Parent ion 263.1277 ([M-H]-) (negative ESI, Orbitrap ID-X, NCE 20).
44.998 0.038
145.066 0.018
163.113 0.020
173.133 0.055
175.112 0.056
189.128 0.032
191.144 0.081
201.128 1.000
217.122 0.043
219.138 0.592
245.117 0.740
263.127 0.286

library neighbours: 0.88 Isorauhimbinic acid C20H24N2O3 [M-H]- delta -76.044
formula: C15H20O4
rdbe: 6
name: Blennin B
smiles: C1(O)C2=C(CC(C)=C3CC(C)(C)CC31)C(=O)OC2O
reported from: Lactarius blennius
